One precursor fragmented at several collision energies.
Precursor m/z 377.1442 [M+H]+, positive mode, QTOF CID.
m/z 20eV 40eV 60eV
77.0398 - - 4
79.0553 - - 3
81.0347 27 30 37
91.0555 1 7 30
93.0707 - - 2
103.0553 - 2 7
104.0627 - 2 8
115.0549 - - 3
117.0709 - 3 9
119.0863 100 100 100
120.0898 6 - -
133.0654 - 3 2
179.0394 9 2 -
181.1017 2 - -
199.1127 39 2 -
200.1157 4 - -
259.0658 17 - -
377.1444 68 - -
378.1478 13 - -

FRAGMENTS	259.0658 C12H11N4OS+, 119.0863 C9H11+, 91.0555 C7H7+, 81.0347 C5H5O+
FORMULA	C21H20N4OS
SMILES	n1nc(-c2ccccn2)n(Cc2ccco2)c1SCc1ccc(C)c(C)c1
